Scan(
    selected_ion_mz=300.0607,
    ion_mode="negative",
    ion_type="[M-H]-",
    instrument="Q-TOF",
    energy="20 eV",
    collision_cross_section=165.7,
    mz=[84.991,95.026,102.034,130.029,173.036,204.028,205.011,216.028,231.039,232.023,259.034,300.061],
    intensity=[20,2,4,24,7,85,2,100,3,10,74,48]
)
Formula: C12H10F3N3O3
Fragments: 216.028 C9H5F3NO2-; 204.028 C8H5F3NO2-; 130.029 C8H4NO-; 102.034 C7H4N-; 84.991 CF3O-
Smiles: Cc1noc(CNC(=O)c2cccc(OC(F)(F)F)c2)n1
Name: N-[(3-methyl-1,2,4-oxadiazol-5-yl)methyl]-3-(trifluoromethoxy)benzamide
